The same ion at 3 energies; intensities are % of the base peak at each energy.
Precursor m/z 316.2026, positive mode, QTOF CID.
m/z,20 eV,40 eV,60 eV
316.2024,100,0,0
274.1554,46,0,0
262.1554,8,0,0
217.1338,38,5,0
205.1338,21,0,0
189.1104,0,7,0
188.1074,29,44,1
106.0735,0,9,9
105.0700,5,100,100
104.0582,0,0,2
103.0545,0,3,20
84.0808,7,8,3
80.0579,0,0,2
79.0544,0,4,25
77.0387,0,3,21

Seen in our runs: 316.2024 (C18H26N3O2+) tops the low-energy scan, 105.0700 (C8H9+) tops the high-energy scan.
{"adduct": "[M+H]+", "fragments": "274.1554 C15H20N3O2+, 217.1338 C13H17N2O+, 205.1338 C12H17N2O+, 188.1074 C12H14NO+, 105.0700 C8H9+, 103.0545 C8H7+, 79.0544 C6H7+, 77.0387 C6H5+", "formula": "C18H25N3O2", "smiles": "CC1CCN1CC(=O)NCc1cccc(CN2CCCC2=O)c1"}
